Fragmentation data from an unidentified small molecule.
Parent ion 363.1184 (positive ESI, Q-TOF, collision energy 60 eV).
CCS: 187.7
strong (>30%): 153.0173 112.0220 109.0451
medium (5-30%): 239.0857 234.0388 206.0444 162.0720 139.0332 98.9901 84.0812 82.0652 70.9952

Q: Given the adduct [M+H]+, what is the neutral mass? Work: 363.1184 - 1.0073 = 362.1111 Da.
Mass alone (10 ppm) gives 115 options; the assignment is C18H19FN2O3S, error +3.0 ppm, RDBE 10.
What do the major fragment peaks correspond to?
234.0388 C12H9FNOS+, loss of C6H11NO2
206.0444 C11H9FNS+, loss of C7H11NO3
112.0220 C5H6NS+, loss of C13H14FNO3
109.0451 C7H6F+, loss of C11H14N2O3S; fluorobenzyl
84.0812 C5H10N+, loss of C13H10FNO3S
82.0652 C5H8N+, loss of C13H12FNO3S
The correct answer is 1-{2-[(4-fluorophenyl)methyl]-4-methyl-1,3-thiazole-5-carbonyl}-3-methylpyrrolidine-3-carboxylic acid, C18H19FN2O3S, SMILES Cc1nc(Cc2ccc(F)cc2)sc1C(=O)N1CCC(C)(C(=O)O)C1.
